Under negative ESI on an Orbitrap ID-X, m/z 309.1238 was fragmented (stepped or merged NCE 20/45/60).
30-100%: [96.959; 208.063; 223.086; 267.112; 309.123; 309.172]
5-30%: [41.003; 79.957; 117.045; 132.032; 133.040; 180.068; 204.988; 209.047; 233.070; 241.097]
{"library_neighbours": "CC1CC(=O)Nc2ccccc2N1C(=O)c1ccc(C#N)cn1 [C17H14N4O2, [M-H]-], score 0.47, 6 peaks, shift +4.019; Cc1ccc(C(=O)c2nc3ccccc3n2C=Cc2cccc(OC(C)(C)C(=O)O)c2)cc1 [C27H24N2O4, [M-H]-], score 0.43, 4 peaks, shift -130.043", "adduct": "[M-H]-", "candidate_formulas": "C10H22N4O5S (0.0 ppm), C18H18N2O3 (-2.1 ppm), C18H21ClF2 (+3.5 ppm); 21 CHNOPSFCl formulas within 5 ppm", "formula": "C18H18N2O3", "precursor_ion": "C18H17N2O3-", "groups": "amide; lactam; methoxy; benzene ring", "smiles": "COc1cccc(C(=O)N2c3ccccc3NC(=O)CC2C)c1", "name": "5-(3-methoxybenzoyl)-4-methyl-1,3,4,5-tetrahydro-2H-1,5-benzodiazepin-2-one"}
